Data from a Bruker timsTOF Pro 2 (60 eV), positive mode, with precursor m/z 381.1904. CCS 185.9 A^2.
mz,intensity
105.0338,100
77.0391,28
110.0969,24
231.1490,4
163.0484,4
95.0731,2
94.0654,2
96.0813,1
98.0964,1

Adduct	[M+H]+
Formula	C19H23F3N4O
Smiles	c1cccc(C(=O)NCC2CCCN(Cc3nccn3CC(F)(F)F)C2)c1
Name	N-[(1-{[1-(2,2,2-trifluoroethyl)-1H-imidazol-2-yl]methyl}piperidin-3-yl)methyl]benzamide
